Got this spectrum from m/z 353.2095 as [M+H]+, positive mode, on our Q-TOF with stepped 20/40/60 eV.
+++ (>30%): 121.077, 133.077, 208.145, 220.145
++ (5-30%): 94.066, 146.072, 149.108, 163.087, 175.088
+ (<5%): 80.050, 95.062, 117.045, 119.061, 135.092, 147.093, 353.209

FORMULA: C19H24N6O
SMILES: c1(C2C(CNc3nccc(C)c3C#N)CCC(=O)N2CC)cnn(C)c1
